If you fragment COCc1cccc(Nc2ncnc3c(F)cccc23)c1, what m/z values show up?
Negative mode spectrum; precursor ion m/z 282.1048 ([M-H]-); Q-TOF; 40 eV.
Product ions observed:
s (above 30% of base peak) at m/z 251.0867 [C15H10FN3-] 250.0801 [C15H9FN3-].
m (5-30%) at m/z 282.1060 [C16H13FN3O-] 266.0731 [C15H9FN3O-] 249.0709 [C15H8FN3-] 232.0887 162.0474 [C8H5FN3-].
w (below 5%) at m/z 142.0412 [C8H4N3-] 120.0250.
Ion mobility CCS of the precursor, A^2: 167.0
